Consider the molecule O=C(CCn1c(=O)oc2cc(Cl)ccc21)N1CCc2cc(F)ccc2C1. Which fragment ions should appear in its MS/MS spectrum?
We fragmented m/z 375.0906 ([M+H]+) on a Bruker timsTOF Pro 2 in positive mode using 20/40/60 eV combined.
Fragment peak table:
224.0117 100, 182.0011 87, 375.0905 50, 152.0879 21, 111.0002 16, 206.0984 15, 138.0112 12, 102.0343 5, 170.0010 4, 123.0613 3, 139.0091 2
